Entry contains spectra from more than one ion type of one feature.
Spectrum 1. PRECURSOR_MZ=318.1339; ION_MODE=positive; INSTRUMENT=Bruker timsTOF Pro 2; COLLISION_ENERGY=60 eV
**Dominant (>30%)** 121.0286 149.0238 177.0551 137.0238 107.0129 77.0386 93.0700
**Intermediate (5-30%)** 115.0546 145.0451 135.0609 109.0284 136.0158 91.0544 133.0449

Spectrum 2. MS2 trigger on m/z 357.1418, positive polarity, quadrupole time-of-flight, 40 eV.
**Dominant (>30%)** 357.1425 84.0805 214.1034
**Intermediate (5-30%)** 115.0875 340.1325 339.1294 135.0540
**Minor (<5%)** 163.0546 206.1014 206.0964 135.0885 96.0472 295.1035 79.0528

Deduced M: 334.1532 from 318.1339 as [M+H-NH3]+, 334.1526 from 357.1418 as [M+Na]+.
Question: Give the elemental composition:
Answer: C17H22N2O5
Question: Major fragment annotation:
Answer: from the [M+Na]+ precursor, 339.1294 C17H20N2NaO4+, 135.0885 C6H12N2Na+, 135.0540 C5H8N2NaO+, 115.0875 C5H11N2O+, 84.0805 C5H10N+
Question: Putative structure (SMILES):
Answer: COCC1(C(N)=O)CCCN1C(=O)c1ccc2c(c1)OCCCO2
